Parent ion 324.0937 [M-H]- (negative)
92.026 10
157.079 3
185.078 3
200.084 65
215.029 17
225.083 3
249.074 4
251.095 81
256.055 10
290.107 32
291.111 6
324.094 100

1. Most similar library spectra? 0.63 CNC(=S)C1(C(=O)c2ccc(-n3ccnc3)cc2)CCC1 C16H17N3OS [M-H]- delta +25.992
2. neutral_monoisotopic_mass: 325.0997
3. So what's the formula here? C16H15N5OS
4. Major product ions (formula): 215.029 C11H7N2OS-; 92.026 C4H2N3-
5. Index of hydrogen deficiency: 12
6. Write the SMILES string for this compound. Cc1c(-c2ccccc2)[nH]c(SCc2nccc(N)n2)nc1=O
7. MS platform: Bruker timsTOF Pro 2
8. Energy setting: 20/40/60 eV combined
9. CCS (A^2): 179.1
